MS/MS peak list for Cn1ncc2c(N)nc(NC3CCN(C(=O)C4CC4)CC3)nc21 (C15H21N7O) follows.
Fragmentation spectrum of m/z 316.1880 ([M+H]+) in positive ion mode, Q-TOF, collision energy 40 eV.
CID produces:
84.081 (100), 165.089 (98), 148.063 (14), 152.108 (14), 110.061 (11), 177.089 (8), 248.162 (5), 69.034 (4), 123.067 (3), 98.061 (2)
CCS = 172.2
